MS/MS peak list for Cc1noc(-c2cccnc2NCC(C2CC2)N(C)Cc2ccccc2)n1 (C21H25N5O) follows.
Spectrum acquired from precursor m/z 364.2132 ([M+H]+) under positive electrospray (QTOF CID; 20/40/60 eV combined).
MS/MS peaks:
91.0553 = 0.04
118.0550 = 0.03
122.0973 = 0.02
131.0617 = 0.03
159.0926 = 0.04
160.0517 = 0.05
160.1000 = 0.05
177.0779 = 0.04
187.0838 = 0.03
189.0781 = 0.08
201.0780 = 0.13
213.0778 = 0.02
214.0859 = 0.05
243.1252 = 1.00
364.2139 = 0.17
